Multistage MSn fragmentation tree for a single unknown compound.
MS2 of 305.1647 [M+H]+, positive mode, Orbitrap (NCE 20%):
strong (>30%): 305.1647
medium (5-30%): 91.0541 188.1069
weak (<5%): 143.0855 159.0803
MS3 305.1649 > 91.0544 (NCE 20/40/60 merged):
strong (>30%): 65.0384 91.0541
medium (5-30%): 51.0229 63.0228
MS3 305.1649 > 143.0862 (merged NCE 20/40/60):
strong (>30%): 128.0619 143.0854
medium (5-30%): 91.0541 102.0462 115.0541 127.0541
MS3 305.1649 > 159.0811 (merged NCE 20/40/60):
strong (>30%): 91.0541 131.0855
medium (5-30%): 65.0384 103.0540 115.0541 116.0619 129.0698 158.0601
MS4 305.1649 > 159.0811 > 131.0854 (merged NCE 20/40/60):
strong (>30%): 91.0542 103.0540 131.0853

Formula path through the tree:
C20H21N2O+ -(C13H14N2O)-> C7H7+
C20H21N2O+ -(C9H10N2O)-> C11H11+
C20H21N2O+ -(C9H10N2)-> C11H11O+ -(CO)-> C10H11+
{"formula": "C20H20N2O", "smiles": "c1cccc(CN2CCC3(CC2)OC(C#N)c2ccccc23)c1"}
